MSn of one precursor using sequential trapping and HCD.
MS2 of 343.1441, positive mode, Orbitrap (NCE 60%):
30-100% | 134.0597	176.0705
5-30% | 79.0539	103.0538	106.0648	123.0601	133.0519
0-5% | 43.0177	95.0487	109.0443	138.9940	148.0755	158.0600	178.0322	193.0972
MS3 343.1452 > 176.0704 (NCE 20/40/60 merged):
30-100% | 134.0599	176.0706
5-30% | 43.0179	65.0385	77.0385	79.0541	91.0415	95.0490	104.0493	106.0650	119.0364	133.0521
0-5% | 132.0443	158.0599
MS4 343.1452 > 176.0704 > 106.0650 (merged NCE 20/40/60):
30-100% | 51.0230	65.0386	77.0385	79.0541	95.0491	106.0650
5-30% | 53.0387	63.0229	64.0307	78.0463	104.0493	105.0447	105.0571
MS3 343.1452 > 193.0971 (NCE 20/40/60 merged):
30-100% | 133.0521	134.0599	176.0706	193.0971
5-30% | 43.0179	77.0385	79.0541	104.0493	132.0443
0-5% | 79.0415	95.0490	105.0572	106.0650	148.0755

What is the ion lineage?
C19H20FN2O3+ -(C9H10FNO)-> C10H10NO2+ -(C3H2O2)-> C7H8N+
C19H20FN2O3+ -(C9H7FO)-> C10H13N2O2+
{"adduct": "[M+H]+", "formula": "C19H19FN2O3", "smiles": "Cc1noc(C)c1-c1ccc(CNC(=O)CCc2ccccc2F)o1"}
